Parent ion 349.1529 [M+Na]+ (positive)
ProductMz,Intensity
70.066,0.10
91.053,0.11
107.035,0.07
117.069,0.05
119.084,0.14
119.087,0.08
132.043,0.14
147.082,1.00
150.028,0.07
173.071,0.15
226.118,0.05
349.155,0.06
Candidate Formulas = C19H22N2O3 (+2.0 ppm), C17H24F2N2S (+2.6 ppm), C14H31ClN2S2 (+6.0 ppm), C13H27ClN2O5 (+8.7 ppm); 39 CHNOPSFCl formulas within 10 ppm
Formula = C19H22N2O3
Fragments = 173.071 C10H9N2O+; 147.082 C10H11O+; 132.043 C6H7NNaO+; 119.087 C9H11+; 70.066 C4H8N+
Smiles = Cc1cc(C2CCCN2C(=O)COc2ccc3c(c2)CCC3)no1
Instrument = Bruker timsTOF Pro 2
Collision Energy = 40 eV
Ccs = 176.2
